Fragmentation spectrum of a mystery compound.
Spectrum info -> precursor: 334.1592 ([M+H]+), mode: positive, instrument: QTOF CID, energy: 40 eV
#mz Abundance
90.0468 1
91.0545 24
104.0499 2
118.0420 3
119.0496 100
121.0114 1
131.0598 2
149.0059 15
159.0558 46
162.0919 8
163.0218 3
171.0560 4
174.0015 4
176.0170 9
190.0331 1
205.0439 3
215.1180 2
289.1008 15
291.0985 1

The [M+H]+ assignment implies a neutral mass of 334.1592 - 1.0073 = 333.1519 Da.
48 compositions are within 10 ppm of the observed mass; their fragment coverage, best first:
C17H23N3O2S +2.5 ppm, 99%
C12H24ClN7S +5.0 ppm, 92%
C14H22ClF2N5 -3.8 ppm, 77%
C10H20FN9OS +7.1 ppm, 72%
C17H23N3O2S (+2.5 ppm, RDBE 8) gives the best fit to the product ions.
Formulas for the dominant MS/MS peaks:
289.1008 C15H17N2O2S+, loss of dimethylamine or ethylamine (C2H7N)
205.0439 C10H9N2OS+, loss of C7H15NO
176.0170 C9H6NOS+, loss of C8H18N2O
163.0218 C9H7OS+, loss of C8H17N3O
162.0919 C10H12NO+, loss of C7H12N2OS
149.0059 C8H5OS+, loss of C9H19N3O
119.0496 C8H7O+, loss of C9H17N3OS
91.0545 C7H7+, loss of C10H17N3O2S; benzyl/tropylium
Compound: CN(C)C(=O)c1cccc(CSCc2nc(C(C)(C)C)no2)c1; Formula: C17H23N3O2S
